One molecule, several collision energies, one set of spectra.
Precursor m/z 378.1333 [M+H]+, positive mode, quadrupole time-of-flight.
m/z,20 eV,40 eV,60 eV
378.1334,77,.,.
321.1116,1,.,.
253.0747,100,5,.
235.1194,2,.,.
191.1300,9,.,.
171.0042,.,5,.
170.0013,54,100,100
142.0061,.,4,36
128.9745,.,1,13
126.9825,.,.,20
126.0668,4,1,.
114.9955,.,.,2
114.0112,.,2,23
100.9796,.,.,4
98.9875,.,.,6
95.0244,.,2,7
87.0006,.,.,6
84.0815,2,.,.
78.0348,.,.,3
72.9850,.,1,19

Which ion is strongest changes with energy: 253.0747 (C12H14ClN2O2+) at the low end, 170.0013 (C7H5ClNO2+) at the high end.
Q: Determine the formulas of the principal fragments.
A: 253.0747 C12H14ClN2O2+, 170.0013 C7H5ClNO2+, 142.0061 C6H5ClNO+, 114.0112 C5H5ClN+
Q: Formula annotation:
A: C17H20ClN5O3
Q: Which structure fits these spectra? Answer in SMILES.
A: c1cn(C2CCCN(C(=O)c3cnc(OC)c(Cl)c3)C2)nc1C(=O)NC
